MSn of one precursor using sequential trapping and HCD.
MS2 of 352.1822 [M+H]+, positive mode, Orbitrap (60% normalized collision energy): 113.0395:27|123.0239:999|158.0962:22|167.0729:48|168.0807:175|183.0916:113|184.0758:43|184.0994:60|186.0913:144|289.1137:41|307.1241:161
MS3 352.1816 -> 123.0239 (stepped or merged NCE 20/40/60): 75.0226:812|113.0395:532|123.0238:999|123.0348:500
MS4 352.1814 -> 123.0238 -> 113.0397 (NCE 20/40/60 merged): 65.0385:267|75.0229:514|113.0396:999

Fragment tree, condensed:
C21H23FN3O+ -(C14H19N3)-> C7H4FO+
Formula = C21H22FN3O
Smiles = CN(C)C1CCc2[nH]c3ccc(NC(=O)c4ccc(F)cc4)cc3c2C1
